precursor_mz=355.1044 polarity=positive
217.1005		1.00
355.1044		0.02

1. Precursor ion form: [M+H]+
2. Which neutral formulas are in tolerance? C12H17F3N4O3S (-0.6 ppm), C14H15FN4O6 (-1.2 ppm), C20H13F3N2O (-2.5 ppm), C13H22O9S (-3.8 ppm); 52 CHNOPSFCl formulas within 5 ppm
3. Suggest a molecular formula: C12H17F3N4O3S
4. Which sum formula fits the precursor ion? C12H18F3N4O3S+
5. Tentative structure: O=S(=O)(C1CC1)N1CCCN(Cc2nnc(C(F)(F)F)o2)CC1
6. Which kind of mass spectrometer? Orbitrap ID-X
7. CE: 20% (normalized)
